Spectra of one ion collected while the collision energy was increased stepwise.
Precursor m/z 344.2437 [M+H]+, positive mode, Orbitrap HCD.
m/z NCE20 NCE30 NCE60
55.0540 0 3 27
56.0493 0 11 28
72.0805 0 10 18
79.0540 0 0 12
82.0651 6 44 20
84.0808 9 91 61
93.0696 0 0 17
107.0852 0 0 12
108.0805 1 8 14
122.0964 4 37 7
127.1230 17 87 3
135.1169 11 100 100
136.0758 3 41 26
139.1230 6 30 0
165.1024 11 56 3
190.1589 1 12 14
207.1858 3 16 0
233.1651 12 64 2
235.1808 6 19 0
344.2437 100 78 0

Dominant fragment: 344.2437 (C19H30N5O+) at low energy, 135.1169 (C10H15+) at high energy.
What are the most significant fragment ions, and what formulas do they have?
135.1169 C10H15+, 107.0852 C8H11+, 93.0696 C7H9+, 84.0808 C5H10N+, 82.0651 C5H8N+, 79.0540 C6H7+, 72.0805 C4H10N+, 56.0493 C3H6N+
Give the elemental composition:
C19H29N5O
In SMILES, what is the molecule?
n1(C2CCNCC2)nnc(C(=O)NC23CC4CC(CC(C4)C2)C3)c1C
